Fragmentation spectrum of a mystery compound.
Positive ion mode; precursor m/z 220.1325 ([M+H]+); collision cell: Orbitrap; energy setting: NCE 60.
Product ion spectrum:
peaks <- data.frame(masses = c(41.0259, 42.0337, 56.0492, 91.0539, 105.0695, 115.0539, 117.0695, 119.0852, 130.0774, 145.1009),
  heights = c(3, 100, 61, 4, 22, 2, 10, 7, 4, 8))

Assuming [M+H]+, subtracting the adduct gives 220.1325 - 1.0073 = 219.1252 Da for the neutral.
With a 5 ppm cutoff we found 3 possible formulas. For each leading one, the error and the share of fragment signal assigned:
C8H18ClN5 +0.7 ppm, 74%
C13H17NO2 -3.2 ppm, 100%
C6H14FN7O +3.8 ppm, 100%
Parsimony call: C13H17NO2 (-3.2 ppm, RDBE 6) beats C6H14FN7O, which covers the fragments equally but needs more heteroatom kinds.
Candidate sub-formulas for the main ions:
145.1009 C11H13+, loss of C2H5NO2
130.0774 C10H10+, loss of C3H8NO2
119.0852 C9H11+, loss of C4H7NO2
117.0695 C9H9+, loss of C4H9NO2
105.0695 C8H9+, loss of C5H9NO2
91.0539 C7H7+, loss of C6H11NO2
56.0492 C3H6N+, loss of C10H12O2
42.0337 C2H4N+, loss of C11H14O2
41.0259 C2H3N+, loss of C11H15O2
This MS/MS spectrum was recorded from Cc1ccc(C2(C(=O)O)CCNCC2)cc1, which has the formula C13H17NO2.
